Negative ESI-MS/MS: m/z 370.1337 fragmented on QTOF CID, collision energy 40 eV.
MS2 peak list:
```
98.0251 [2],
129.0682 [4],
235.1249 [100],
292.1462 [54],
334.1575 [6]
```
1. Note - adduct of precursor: [M+Cl]-
2. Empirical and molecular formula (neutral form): C17H22FN3O3
3. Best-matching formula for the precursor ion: C17H22ClFN3O3-
4. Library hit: N-({[cyclobutyl(4-fluorophenyl)methyl]carbamoyl}methyl)-2-acetamidoacetamide
5. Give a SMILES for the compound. CC(=O)NCC(=O)NCC(=O)NC(c1ccc(F)cc1)C1CCC1
